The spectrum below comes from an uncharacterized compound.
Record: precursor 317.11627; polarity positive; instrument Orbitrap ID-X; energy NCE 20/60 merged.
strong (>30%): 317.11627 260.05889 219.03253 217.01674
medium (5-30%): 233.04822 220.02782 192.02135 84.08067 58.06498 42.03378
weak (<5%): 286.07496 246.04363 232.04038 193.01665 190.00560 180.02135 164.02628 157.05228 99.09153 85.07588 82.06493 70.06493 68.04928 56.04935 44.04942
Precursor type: [M+H]+
Give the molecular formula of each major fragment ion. 260.05889 C13H11ClN3O+, 219.03253 C11H8ClN2O+, 217.01674 C11H6ClN2O+, 84.08067 C5H10N+, 58.06498 C3H8N+
What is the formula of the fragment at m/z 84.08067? C5H10N+
Assign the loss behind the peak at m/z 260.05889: C3H7N
So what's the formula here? C16H17ClN4O
Translate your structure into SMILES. Cc1nc(N2CCN(C)CC2)c2oc3ccc(Cl)cc3c2n1
Title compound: H4 Receptor antagonist 1
